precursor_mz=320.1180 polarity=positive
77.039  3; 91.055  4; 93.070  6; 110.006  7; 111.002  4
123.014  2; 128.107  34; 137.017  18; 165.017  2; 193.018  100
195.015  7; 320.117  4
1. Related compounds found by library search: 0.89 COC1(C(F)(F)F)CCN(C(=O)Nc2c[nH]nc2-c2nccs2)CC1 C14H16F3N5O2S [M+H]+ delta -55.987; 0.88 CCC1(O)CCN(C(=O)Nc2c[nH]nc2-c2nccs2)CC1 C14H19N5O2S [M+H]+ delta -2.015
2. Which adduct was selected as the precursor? [M+H]+
3. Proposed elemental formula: C14H17N5O2S
4. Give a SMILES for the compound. O=C(Nc1c[nH]nc1-c1nccs1)N1C2CCC1CC(O)C2
5. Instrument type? Bruker timsTOF Pro 2
6. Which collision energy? stepped 20/40/60 eV
7. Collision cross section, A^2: 173.7
